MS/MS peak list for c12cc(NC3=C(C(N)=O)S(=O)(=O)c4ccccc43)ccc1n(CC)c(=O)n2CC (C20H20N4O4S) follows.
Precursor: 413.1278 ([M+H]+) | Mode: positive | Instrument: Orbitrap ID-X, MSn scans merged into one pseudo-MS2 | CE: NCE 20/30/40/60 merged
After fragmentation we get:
Product m/z  RA
165.0006  43
175.0865  45
189.1021  51
205.1211  72
248.0817  67
249.0896  120
250.0973  535
262.0977  56
268.0538  56
276.1132  85
277.1211  116
278.1289  379
296.0853  76
305.1524  134
306.1602  567
324.1166  213
352.1116  96
370.1221  999
396.1015  154
413.1281  57
